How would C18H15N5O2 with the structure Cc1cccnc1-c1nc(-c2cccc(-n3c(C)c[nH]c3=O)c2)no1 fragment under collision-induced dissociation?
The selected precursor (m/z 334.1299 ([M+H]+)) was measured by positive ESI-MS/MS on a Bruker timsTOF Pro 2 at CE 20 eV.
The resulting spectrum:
Mz 92.0500 Int 100 / Mz 110.0604 Int 5 / Mz 120.0448 Int 89 / Mz 138.0554 Int 3 / Mz 290.1407 Int 5 / Mz 334.1304 Int 50
Ion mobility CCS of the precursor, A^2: 186.6
